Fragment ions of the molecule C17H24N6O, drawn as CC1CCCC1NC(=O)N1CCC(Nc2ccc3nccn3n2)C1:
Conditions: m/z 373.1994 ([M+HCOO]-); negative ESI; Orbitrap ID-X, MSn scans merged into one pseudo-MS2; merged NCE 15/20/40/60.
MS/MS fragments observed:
big peaks (>30%): 202.1098 [C10H12N5-],327.1936 [C17H23N6O-]. mid-size peaks (5-30%): 44.9979,118.0411 [C6H4N3-],133.0520 [C6H5N4-]. small peaks (<5%): 159.0676 [C8H7N4-],91.0302 [C5H3N2-],200.0942 [C10H10N5-],81.0458 [C4H5N2-].
